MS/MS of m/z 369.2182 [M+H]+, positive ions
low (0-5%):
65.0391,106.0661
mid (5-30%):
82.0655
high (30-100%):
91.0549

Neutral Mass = 368.2100
Candidate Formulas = C15H34ClN4O2P (+0.4 ppm), C19H35ClF2S (-1.9 ppm), C22H28N2O3 (+2.5 ppm), C19H29F5O (-8.0 ppm); 45 CHNOPSFCl formulas within 10 ppm
Formula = C22H28N2O3
Rdbe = 10
Smiles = CCOc1ccc(OCC(=O)NC2CCN(Cc3ccccc3)CC2)cc1
Instrument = Bruker timsTOF Pro 2
Collision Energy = 60 eV
Ccs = 199.0
